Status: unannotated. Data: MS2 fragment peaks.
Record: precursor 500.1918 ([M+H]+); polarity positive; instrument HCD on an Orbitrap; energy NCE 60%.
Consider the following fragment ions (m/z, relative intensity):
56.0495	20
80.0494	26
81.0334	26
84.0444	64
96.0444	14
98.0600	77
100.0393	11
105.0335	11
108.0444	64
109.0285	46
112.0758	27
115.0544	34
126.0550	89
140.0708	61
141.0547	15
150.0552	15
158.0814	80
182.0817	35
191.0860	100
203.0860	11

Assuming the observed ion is [M+H]+, M is 500.1918 - 1.0073 = 499.1845 Da.
How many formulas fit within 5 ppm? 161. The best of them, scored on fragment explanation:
C21H26N9O4P 0.0 ppm, 100%
C22H26ClN9O3 -0.4 ppm, 100%
C22H25F4N5O4 +0.5 ppm, 100%
C26H29NO9 +0.6 ppm, 100%
Coverage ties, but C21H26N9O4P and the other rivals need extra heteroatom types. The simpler C26H29NO9 is right (+0.6 ppm; RDBE 13).
Peak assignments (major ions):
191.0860 C15H11+, loss of C11H19NO9
158.0814 C7H12NO3+, loss of C19H18O6
126.0550 C6H8NO2+, loss of C20H22O7
98.0600 C5H8NO+, loss of C21H22O8
84.0444 C4H6NO+, loss of C22H24O8
What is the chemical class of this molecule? Organic oxygen compounds > Organooxygen compounds > Carbohydrates and carbohydrate conjugates
The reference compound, COCC1OC(OC2OC(=O)C(C(O)c3ccccc3)=C2c2ccccc2)C(NC(C)=O)C(O)C1O, has the formula C26H29NO9.
